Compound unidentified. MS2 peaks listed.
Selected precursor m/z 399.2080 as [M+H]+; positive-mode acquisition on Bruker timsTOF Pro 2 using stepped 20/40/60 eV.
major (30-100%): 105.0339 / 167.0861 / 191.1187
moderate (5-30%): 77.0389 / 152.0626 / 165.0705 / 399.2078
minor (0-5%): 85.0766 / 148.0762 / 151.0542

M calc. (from [M+H]+): 399.2080 - 1.0073 = 398.2007 Da
We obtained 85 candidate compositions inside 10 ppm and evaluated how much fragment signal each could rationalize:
C23H27FN2O3 +0.4 ppm, 100%
C16H27FN8OS -1.3 ppm, 96%
C26H26N2O2 +3.3 ppm, 100%
C16H24F2N8O2 +4.3 ppm, 96%
Coverage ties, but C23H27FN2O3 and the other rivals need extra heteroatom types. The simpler C26H26N2O2 is right (+3.3 ppm; RDBE 15).
Major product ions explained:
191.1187 C11H15N2O+, loss of C15H12O
167.0861 C13H11+, loss of C13H16N2O2
165.0705 C13H9+, loss of C13H18N2O2
148.0762 C9H10NO+, loss of C17H17NO
105.0339 C7H5O+, loss of C19H22N2O; benzoyl
77.0389 C6H5+, loss of C20H22N2O2; phenyl
Fragment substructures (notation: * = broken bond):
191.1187 *N1CCN(C(=O)c2ccccc2)CC1
167.0861 *C(c1ccccc1)c1ccccc1
165.0705 *C(c1ccccc1)c1ccccc1
105.0339 *C(=O)c1ccccc1
All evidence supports C26H26N2O2 with the connectivity O=C(CC(c1ccccc1)c1ccccc1)N1CCN(C(=O)c2ccccc2)CC1.
